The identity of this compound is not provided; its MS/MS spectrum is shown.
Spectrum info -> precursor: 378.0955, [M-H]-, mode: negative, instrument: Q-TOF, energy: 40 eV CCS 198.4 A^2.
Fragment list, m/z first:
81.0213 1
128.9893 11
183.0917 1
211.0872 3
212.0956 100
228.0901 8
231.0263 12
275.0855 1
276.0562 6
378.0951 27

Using [M-H]-, the arithmetic 378.0955 + 1.0073 gives 379.1028 Da for M.
Formula: C17H21N3O3S2, +0.9 ppm, RDBE 9 (one of 131 candidates at 10 ppm).
Assign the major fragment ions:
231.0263 C8H11N2O2S2-, loss of C9H9NO
212.0956 C13H12N2O-, loss of C4H8NO2S2
128.9893 C4H3NO2S-, loss of C13H17N2OS
Record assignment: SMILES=Cc1cc(C)cc(NC(=O)c2cc(S(=O)(=O)N3CCSCC3)c[nH]2)c1; formula=C17H21N3O3S2
